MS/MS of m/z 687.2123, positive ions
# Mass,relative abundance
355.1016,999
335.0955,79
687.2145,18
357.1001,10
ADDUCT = [2M+Na]+
NEUTRAL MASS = 332.1119
FORMULA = C13H18F2N4O2S
INSTRUMENT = Bruker timsTOF Pro 2
COLLISION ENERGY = 20/40/60 eV combined
CCS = 258.4
